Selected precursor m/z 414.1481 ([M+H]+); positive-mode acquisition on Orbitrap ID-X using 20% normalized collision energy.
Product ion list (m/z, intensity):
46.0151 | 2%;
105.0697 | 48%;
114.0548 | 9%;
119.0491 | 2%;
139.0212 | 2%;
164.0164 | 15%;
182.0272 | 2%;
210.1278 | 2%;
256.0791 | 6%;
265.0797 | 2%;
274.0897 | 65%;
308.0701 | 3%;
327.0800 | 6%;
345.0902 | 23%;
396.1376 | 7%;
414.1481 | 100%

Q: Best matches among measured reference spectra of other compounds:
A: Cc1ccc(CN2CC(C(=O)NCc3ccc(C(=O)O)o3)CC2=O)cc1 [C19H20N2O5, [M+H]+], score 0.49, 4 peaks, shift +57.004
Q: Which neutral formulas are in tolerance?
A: C21H23N3O4S (-0.3 ppm), C24H22F3NS (-4.1 ppm), C11H24ClF4N7OS (+5.0 ppm); 85 CHNOPSFCl formulas within 5 ppm
Q: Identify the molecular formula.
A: C21H23N3O4S
Q: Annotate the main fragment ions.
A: 396.1376 C21H22N3O3S+, 327.0800 C17H15N2O3S+, 308.0701 C13H14N3O4S+, 274.0897 C15H16NO2S+, 256.0791 C15H14NOS+, 164.0164 C8H6NOS+, 114.0548 C5H8NO2+, 105.0697 C8H9+
Q: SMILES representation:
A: Cc1cccc(CN2N=C(C(=O)N3CCOCC3)S(=O)(=O)c3ccc(C)cc32)c1
